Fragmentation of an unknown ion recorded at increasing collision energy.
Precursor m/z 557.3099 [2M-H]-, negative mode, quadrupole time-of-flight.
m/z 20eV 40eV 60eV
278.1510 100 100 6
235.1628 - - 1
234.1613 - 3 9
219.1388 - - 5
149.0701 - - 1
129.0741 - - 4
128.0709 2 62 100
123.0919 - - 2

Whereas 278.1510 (C14H20N3O3-) is the most intense fragment under gentle conditions, 128.0709 (C6H10NO2-) prevails under harsh ones.
Question: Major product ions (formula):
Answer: 278.1510 C14H20N3O3-; 128.0709 C6H10NO2-
Question: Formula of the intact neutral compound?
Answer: C14H21N3O3
Question: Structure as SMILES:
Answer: C1CC(C(=O)O)CCN1C(=O)Cc1c(C)nn(C)c1C
